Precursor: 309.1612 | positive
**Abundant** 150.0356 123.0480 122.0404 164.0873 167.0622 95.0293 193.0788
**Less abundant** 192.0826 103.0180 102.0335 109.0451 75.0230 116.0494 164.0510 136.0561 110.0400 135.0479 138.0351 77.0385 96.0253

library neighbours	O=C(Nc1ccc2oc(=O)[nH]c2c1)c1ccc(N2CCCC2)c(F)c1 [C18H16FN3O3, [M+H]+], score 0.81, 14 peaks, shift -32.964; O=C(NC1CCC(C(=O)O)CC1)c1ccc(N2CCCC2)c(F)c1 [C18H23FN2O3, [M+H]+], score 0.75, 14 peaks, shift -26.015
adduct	[M+H]+
formula	C16H21FN2O3
fragments	193.0788 C10H10FN2O+, 192.0826 C11H11FNO+, 167.0622 C8H8FN2O+, 164.0873 C10H11FN+, 150.0356 C8H5FNO+, 123.0480 C7H6FN+, 122.0404 C7H5FN+, 95.0293 C6H4F+
smiles	COC(=O)CC(C)NC(=O)c1ccc(N2CCCC2)c(F)c1
instrument	Bruker timsTOF Pro 2
collision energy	60 eV
ccs	181.7
